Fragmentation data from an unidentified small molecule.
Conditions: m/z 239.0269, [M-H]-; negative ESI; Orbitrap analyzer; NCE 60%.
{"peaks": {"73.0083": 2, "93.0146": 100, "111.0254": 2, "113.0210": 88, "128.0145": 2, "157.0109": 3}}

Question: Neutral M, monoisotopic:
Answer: 240.0346
Question: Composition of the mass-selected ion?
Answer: C10H5F2N2O3-
Question: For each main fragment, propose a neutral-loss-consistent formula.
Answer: 113.0210 C6H3F2-; 93.0146 C6H2F-
Question: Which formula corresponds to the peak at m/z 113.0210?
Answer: C6H3F2-
Question: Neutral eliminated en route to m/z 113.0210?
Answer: C4H2N2O3
Question: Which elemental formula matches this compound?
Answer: C10H6F2N2O3
Question: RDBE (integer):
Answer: 8
Question: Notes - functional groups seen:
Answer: carboxylic acid; benzene ring; pyrazole; aryl fluoride
Question: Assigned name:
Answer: 1-(2,4-difluorophenyl)-4-hydroxy-1H-pyrazole-3-carboxylic acid
Question: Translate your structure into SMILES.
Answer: O=C(O)c1nn(-c2ccc(F)cc2F)cc1O
